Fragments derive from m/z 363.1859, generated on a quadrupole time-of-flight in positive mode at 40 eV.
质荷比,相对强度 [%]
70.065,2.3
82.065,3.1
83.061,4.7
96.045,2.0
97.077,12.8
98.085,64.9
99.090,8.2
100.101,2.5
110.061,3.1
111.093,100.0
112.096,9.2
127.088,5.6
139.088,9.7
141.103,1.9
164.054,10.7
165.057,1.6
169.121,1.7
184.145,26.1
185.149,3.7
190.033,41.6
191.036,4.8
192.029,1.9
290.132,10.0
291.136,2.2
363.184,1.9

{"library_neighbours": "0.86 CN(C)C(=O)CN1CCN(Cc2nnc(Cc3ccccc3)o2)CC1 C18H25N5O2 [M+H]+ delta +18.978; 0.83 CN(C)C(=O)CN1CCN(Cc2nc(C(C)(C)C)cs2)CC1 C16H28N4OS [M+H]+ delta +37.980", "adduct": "[M+H]+", "neutral_mass": "362.1776", "formula": "C18H26N4O2S", "fragments": "290.132 C15H20N3OS+; 190.033 C10H8NOS+; 184.145 C9H18N3O+; 164.054 C9H10NS+; 139.088 C7H11N2O+; 111.093 C6H11N2+; 98.085 C5H10N2+; 97.077 C5H9N2+", "smiles": "CN(C)C(=O)CN1CCN(CC(=O)N2CCSc3ccccc32)CC1", "name": "2-{4-[2-(3,4-dihydro-2H-1,4-benzothiazin-4-yl)-2-oxoethyl]piperazin-1-yl}-N,N-dimethylacetamide"}
